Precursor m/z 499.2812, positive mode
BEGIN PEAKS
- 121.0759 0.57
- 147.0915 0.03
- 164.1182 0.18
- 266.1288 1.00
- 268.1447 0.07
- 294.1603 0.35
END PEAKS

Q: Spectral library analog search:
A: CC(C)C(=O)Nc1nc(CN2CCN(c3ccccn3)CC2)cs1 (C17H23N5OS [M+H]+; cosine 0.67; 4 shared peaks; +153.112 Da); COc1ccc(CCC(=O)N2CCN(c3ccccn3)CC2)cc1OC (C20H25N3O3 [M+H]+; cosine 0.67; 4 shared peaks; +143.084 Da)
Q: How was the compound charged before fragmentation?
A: [M+H]+
Q: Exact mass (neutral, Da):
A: 498.2743
Q: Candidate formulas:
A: C29H34N6O2 (-0.8 ppm), C19H40FN6O6P (+1.7 ppm), C28H38N2O6 (+1.9 ppm), C26H43FN2O2S2 (-2.2 ppm), C23H38F4N2O5 (+4.5 ppm); 83 CHNOPSFCl formulas within 5 ppm
Q: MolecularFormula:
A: C29H34N6O2
Q: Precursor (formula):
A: C29H35N6O2+
Q: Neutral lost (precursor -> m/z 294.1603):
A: C11H15N3O
Q: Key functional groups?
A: amide; benzene ring; pyridine; piperazine; pyrazole
Q: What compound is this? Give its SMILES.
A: O(CC)c1nc2c(c(C)nn2-c2cccc(C)c2)c(C)c1CCC(=O)N1CCN(c2ccccn2)CC1
Q: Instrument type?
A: Orbitrap ID-X
Q: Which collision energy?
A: 60% (normalized)
